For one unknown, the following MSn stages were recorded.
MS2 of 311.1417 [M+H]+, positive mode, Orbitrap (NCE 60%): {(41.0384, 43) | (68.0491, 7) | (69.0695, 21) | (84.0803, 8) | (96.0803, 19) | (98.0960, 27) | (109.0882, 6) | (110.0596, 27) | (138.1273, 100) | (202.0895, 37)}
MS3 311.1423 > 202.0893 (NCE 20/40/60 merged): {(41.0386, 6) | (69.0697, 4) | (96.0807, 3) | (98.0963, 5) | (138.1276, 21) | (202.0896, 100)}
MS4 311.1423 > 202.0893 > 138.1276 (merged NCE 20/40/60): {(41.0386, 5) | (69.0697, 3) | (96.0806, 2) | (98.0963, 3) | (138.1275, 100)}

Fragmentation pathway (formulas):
C15H23N2O3S+ -(C6H7NO)-> C9H16NO2S+ -(O2S)-> C9H16N+
What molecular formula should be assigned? C15H22N2O3S
Structure, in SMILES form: Cc1cnccc1OCC1CCN(S(=O)(=O)C2CC2)CC1
